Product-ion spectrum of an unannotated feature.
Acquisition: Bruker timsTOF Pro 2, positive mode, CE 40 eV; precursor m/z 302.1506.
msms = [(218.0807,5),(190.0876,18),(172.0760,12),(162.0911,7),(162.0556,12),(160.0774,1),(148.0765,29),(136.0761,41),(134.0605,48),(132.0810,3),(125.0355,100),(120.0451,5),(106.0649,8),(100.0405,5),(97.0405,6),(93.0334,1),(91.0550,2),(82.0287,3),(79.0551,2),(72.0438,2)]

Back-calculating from [M+H]+, 302.1506 - 1.0073 yields a neutral mass of 301.1433 Da.
30 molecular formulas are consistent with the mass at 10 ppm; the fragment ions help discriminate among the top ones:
C16H19N3O3 +2.3 ppm, 100%
C10H20N7O2P +5.7 ppm, 100%
C9H16FN9O2 +7.4 ppm, 100%
Tied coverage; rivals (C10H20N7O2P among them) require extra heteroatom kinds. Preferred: C16H19N3O3, +2.3 ppm, RDBE 9.
With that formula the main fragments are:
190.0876 C11H12NO2+, loss of C5H8N2O
172.0760 C11H10NO+, loss of C5H10N2O2
162.0911 C10H12NO+, loss of C6H8N2O2
162.0556 C9H8NO2+, loss of C7H12N2O
148.0765 C9H10NO+, loss of C7H10N2O2
136.0761 C8H10NO+, loss of C8H10N2O2
134.0605 C8H8NO+, loss of C8H12N2O2
125.0355 C5H5N2O2+, loss of C11H15NO
106.0649 C7H8N+, loss of C9H12N2O3
Give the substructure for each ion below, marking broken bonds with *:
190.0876 *CCC(=O)N1CCOc2ccccc21
162.0556 *C(=O)N1CCOc2ccccc21
136.0761 *N1CCOc2ccccc21
134.0605 *N1CCOc2ccccc21
Output: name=1-(3,4-dihydro-2H-1,4-benzoxazin-4-yl)-3-[3-(propan-2-yl)-1,2,4-oxadiazol-5-yl]propan-1-one; formula=C16H19N3O3; smiles=CC(C)c1noc(CCC(=O)N2CCOc3ccccc32)n1
